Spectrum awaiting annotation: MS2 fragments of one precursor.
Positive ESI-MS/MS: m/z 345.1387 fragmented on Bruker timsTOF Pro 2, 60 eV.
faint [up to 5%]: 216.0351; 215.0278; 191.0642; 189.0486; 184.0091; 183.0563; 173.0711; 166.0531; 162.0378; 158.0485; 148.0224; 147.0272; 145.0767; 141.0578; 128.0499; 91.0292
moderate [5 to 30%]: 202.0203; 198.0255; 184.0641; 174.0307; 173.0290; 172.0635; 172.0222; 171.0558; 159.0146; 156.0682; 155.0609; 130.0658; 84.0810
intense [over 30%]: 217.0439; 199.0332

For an [M+H]+ ion, the uncharged species has mass 345.1387 - 1.0073 = 344.1314 Da.
At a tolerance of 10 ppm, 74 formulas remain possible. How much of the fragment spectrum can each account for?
C11H19F3N4O5 +1.9 ppm, 65%
C17H20N4O2S +2.1 ppm, 92%
C16H22ClFN2O3 +3.3 ppm, 56%
Best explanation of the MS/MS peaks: C17H20N4O2S (+2.1 ppm, RDBE 10).
Fragments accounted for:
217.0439 C11H9N2OS+, loss of C6H12N2O
202.0203 C10H6N2OS+, loss of C7H15N2O
199.0332 C11H7N2S+, loss of C6H14N2O2
184.0641 C11H8N2O+, loss of C6H13N2OS
172.0222 C10H6NS+, loss of C7H15N3O2
Substructures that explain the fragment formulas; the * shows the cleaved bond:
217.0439 *C(=O)Nc1cccnc1-c1csc(C)c1
202.0203 *C(=O)Nc1cccnc1-c1csc(*)c1
172.0222 *c1cccnc1-c1csc(C)c1
Confirmed: Cc1cc(-c2ncccc2NC(=O)NC2C(=O)NCCC2C)cs1 (C17H20N4O2S).
